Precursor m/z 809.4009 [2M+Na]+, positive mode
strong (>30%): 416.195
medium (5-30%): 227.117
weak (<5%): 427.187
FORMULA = C23H27N3O3
FRAGMENTS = 416.195 C23H27N3NaO3+; 227.117 C14H15N2O+
SMILES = NC(=O)C1(c2ccccc2)CCN(C(=O)NCC2CCOc3ccccc32)CC1
INSTRUMENT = Bruker timsTOF Pro 2
COLLISION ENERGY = 60 eV
CCS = 275.1
